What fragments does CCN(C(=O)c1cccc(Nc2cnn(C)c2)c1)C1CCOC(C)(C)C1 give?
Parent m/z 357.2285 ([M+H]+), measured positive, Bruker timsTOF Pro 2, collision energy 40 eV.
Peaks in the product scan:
strong, > 30 %: 172.0875 174.1028 200.0822 | medium, 5–30 %: 84.0806 95.0854 145.0761 155.0607 157.0639 226.0978 245.1400 | weak, ≤ 5 %: 69.0699 104.0496 118.0651 131.0602 133.0755 159.0557 159.0791 171.0793 212.1182 271.1553
Collision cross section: 187.2
